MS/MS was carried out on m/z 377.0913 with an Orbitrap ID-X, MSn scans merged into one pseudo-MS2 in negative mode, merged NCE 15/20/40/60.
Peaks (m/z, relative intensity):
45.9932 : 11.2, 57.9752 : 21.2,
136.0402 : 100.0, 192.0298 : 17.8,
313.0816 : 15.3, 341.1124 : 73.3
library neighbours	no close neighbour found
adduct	[M+Cl]-
candidate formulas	C18H18N2O5 (+1.0 ppm), C15H19FN2O6 (-2.4 ppm), C11H16ClFN10 (-3.8 ppm), C13H18F4N2O4 (+4.8 ppm); 36 CHNOPSFCl formulas within 5 ppm
formula	C18H18N2O5
fragments	313.0816 C16H13N2O5-; 192.0298 C9H6NO4-; 136.0402 C7H6NO2-; 45.9932 NO2-
class	Organic acids and derivatives > Carboxylic acids and derivatives > Amino acids, peptides, and analogues
groups	ester, amide, nitro, benzene ring
smiles	CCOC(=O)C(Cc1ccc([N+](=O)[O-])cc1)NC(=O)c1ccccc1
